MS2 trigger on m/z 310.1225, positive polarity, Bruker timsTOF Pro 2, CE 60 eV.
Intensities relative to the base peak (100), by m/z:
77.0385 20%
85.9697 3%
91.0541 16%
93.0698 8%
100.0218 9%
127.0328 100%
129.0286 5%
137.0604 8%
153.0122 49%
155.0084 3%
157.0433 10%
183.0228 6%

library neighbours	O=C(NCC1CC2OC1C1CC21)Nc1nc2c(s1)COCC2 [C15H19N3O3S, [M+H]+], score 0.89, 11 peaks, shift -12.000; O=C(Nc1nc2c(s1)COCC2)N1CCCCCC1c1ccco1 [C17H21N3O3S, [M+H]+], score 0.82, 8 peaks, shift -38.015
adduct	[M+H]+
neutral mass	309.1147
formula	C14H19N3O3S
rdbe	7
smiles	O=C(Nc1nc2c(s1)COCC2)NC1CC(CO)C2CC12
